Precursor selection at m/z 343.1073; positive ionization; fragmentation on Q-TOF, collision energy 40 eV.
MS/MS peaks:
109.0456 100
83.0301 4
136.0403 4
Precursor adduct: [M+H]+. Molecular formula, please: C16H14F4N2O2. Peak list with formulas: 136.0403 C7H6NO2+. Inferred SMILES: Cc1cc(=O)c(C(=O)N(Cc2ccc(F)cc2)CC(F)(F)F)c[nH]1. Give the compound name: N-[(4-fluorophenyl)methyl]-6-methyl-4-oxo-N-(2,2,2-trifluoroethyl)-1,4-dihydropyridine-3-carboxamide.
